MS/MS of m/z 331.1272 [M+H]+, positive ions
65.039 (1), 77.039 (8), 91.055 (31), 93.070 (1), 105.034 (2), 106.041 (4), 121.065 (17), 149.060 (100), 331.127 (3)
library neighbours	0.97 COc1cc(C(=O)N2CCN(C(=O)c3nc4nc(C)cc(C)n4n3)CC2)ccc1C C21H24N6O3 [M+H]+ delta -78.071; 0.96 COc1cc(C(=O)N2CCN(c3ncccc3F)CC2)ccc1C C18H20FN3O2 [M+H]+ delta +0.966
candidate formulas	C17H21ClF2O2 (+0.3 ppm), C15H17F3N2O3 (+2.4 ppm), C11H24FN2O4PS (+6.3 ppm), C10H20F2N4O4S (+7.8 ppm); 67 CHNOPSFCl formulas within 10 ppm
formula	C15H17F3N2O3
precursor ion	C15H18F3N2O3+
fragments	106.041 C7H6O+, 91.055 C7H7+, 77.039 C6H5+
smiles	COc1cc(C(=O)N2CC(C(N)=O)C(C(F)(F)F)C2)ccc1C
name	(3S,4S)-1-(3-methoxy-4-methylbenzoyl)-4-(trifluoromethyl)pyrrolidine-3-carboxamide
instrument	Bruker timsTOF Pro 2
collision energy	stepped 20/40/60 eV
ccs	171.0
